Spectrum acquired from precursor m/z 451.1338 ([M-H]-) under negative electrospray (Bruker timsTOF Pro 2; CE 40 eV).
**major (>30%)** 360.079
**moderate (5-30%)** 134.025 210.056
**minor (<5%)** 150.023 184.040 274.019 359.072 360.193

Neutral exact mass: 452.1406. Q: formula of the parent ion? C24H23N2O5S-. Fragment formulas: 360.079 C17H16N2O5S-; 359.072 C17H15N2O5S-; 274.019 C13H8NO4S-; 210.056 C13H8NO2-; 134.025 C7H4NO2-. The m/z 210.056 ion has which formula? C13H8NO2-. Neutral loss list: C7H8 (toluene) to 359.072. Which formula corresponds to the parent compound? C24H24N2O5S. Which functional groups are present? amide; sulfonamide; benzene ring; morpholine. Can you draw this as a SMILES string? O=C(Nc1ccc(OCc2ccccc2)cc1)c1cccc(S(=O)(=O)N2CCOCC2)c1.
